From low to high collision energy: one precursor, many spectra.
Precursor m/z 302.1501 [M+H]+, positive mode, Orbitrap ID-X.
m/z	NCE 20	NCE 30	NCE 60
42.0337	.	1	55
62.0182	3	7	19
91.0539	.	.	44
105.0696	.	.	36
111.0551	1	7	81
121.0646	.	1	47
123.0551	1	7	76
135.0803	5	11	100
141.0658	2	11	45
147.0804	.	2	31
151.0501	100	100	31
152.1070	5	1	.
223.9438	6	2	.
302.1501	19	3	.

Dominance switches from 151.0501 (C7H7N2O2+) to 135.0803 (C9H11O+) across the collision energy range.
Q: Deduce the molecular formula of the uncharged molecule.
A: C16H19N3O3
Q: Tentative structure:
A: COc1ccc(CCNC(=O)Cn2cncc(C)c2=O)cc1
